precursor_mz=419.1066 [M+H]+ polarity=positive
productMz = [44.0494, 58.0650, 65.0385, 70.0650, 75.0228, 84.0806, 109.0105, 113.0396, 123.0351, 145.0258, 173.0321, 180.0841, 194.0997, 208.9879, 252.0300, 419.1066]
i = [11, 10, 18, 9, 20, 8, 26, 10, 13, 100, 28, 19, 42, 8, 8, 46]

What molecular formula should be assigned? C18H21F3N2O2S2. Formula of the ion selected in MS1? C18H22F3N2O2S2+. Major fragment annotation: 194.0997 C11H16NS+, 180.0841 C10H14NS+, 145.0258 C7H4F3+, 109.0105 C6H5S+, 75.0228 C6H3+, 65.0385 C5H5+, 58.0650 C3H8N+, 44.0494 C2H6N+. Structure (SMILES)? C1CC(c2cccs2)CCN1CCNS(=O)(=O)c1ccc(C(F)(F)F)cc1. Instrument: Orbitrap ID-X, MSn scans merged into one pseudo-MS2. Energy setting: NCE 20/40/45/60 merged.
